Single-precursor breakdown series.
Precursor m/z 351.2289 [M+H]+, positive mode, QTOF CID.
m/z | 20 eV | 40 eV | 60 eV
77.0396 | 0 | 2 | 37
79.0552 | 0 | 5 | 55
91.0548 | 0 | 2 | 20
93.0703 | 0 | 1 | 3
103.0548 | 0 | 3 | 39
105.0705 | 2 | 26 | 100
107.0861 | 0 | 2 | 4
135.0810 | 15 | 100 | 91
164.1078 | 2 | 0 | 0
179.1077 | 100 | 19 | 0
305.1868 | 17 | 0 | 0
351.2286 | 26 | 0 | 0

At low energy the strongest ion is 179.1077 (C11H15O2+), but at high energy 105.0705 (C8H9+) outgrows it.
FRAGMENTS	305.1868 C17H25N2O3+; 179.1077 C11H15O2+; 135.0810 C9H11O+; 105.0705 C8H9+; 103.0548 C8H7+; 91.0548 C7H7+; 79.0552 C6H7+; 77.0396 C6H5+
FORMULA	C19H30N2O4
SMILES	CCOCc1cc(CN2CCCC(O)(CC(=O)NC)C2)ccc1OC
